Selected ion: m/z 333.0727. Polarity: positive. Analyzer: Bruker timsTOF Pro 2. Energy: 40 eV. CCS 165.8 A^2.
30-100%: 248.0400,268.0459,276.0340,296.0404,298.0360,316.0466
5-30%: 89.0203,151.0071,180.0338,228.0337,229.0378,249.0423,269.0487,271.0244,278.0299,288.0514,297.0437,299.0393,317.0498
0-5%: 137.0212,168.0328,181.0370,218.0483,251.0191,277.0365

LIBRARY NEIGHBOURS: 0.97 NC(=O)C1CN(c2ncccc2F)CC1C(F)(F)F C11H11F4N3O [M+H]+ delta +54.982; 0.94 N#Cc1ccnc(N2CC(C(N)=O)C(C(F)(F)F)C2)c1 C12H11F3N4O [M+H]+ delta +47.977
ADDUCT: [M+H]+
NEUTRAL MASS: 332.0652
FORMULA: C13H12ClF3N4O
SMILES: Cc1c(Cl)cnc(N2CC(C(N)=O)C(C(F)(F)F)C2)c1C#N
